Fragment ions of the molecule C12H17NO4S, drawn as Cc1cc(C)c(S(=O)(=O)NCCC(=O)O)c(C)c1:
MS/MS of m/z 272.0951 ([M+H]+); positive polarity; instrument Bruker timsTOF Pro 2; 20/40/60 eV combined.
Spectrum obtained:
77.039 <0.07> | 91.055 <0.34> | 103.055 <0.11> | 104.062 <0.09> | 117.071 <0.11> | 119.086 <1.00> | 183.048 <0.21> | 212.074 <0.06>
Collision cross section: 157.3
